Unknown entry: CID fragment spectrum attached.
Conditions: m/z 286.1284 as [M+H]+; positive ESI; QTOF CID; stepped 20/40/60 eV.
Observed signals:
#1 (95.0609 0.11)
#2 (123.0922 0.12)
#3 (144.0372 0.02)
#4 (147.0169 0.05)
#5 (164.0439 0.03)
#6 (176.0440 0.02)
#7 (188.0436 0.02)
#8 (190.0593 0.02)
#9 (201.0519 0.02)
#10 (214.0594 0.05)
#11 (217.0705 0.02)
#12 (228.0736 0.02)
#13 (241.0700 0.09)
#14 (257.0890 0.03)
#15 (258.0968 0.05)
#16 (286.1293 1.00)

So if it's [M+H]+, the molecule itself is 286.1284 - 1.0073 = 285.1211 Da.
Even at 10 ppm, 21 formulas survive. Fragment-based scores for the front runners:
C7H20FN7S2 +2.0 ppm, 62%
C12H14F3N5 +3.5 ppm, 97%
C9H15N7O4 +9.0 ppm, 56%
best_formula=C12H14F3N5 ppm_error=+3.5 rdbe=7
Formulas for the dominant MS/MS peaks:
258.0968 C10H11F3N5+, loss of ethylene (C2H4)
241.0700 C10H8F3N4+, loss of C2H7N
164.0439 C5H5F3N3+, loss of C7H10N2
147.0169 C5H2F3N2+, loss of C7H13N3
123.0922 C7H11N2+, loss of C5H4F3N3
95.0609 C5H7N2+, loss of C7H8F3N3
Cleaved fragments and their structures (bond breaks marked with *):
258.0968 *n1nc(C)c(Nc2nccc(C(F)(F)F)n2)c1C
164.0439 *Nc1nccc(C(F)(F)F)n1
147.0169 *c1nccc(C(F)(F)F)n1
123.0922 *c1c(C)nn(CC)c1C
It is N-(1-ethyl-3,5-dimethyl-1H-pyrazol-4-yl)-4-(trifluoromethyl)pyrimidin-2-amine, C12H14F3N5; SMILES string CCn1nc(C)c(Nc2nccc(C(F)(F)F)n2)c1C.
Be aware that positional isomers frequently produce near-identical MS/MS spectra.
